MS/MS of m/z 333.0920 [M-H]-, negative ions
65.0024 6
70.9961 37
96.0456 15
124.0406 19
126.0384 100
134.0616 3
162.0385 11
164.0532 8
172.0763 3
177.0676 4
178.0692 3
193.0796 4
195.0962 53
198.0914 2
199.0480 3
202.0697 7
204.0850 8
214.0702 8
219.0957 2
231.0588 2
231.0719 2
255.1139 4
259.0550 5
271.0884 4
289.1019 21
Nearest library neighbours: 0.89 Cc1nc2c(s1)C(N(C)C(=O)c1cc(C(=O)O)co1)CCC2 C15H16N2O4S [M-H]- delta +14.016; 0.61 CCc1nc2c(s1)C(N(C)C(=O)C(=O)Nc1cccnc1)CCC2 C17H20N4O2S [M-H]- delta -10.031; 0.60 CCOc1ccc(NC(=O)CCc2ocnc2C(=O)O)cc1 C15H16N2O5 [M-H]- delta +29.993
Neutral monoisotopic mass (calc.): 334.0987
Which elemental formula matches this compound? C16H18N2O4S
Structure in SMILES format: C1(N(C)C(=O)c2cc(C(=O)O)co2)CCCc2nc(CC)sc21
MS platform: Bruker timsTOF Pro 2
CE: 40 eV
CCS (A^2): 193.6
